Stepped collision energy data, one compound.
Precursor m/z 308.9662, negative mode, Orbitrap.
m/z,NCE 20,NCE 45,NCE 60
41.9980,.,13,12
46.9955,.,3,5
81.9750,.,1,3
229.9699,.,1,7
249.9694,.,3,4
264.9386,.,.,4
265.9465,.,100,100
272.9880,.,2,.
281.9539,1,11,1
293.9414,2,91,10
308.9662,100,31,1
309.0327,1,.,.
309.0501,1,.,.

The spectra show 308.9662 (C13H7Cl2N2OS-) as the strongest signal at low energy, with 265.9465 (C11H4Cl2N2S-) taking its place at high energy.
1. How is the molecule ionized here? [M-H]-
2. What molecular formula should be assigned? C13H8Cl2N2OS
3. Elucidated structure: CSc1cc(-c2ccc(Cl)cc2Cl)[nH]c(=O)c1C#N
